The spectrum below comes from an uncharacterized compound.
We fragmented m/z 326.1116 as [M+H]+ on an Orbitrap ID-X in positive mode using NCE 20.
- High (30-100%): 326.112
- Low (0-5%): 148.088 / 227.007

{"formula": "C16H24BrNO", "smiles": "CC1CCCCN1CCCCOc1ccccc1Br"}
